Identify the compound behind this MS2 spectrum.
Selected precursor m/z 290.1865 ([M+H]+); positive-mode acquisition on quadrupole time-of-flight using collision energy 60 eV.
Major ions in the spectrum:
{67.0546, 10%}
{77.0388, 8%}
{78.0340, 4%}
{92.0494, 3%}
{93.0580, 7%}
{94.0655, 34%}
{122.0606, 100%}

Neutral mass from [M+H]+: 290.1865 - 1.0073 = 289.1792 Da.
10 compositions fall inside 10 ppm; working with C16H23N3O2 (+0.7 ppm; RDBE 7).
Fragment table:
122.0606 C7H8NO+, loss of C9H16N2O
94.0655 C6H8N+, loss of C10H16N2O2
93.0580 C6H7N+, loss of C10H17N2O2
92.0494 C6H6N+, loss of C10H18N2O2
78.0340 C5H4N+, loss of C11H20N2O2
77.0388 C6H5+, loss of C10H19N3O2
67.0546 C5H7+, loss of C11H17N3O2
Hence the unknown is Cc1ccc(C(=O)N2CCC(NC(=O)C3CC3)CC2)n1C, corresponding to C16H23N3O2.
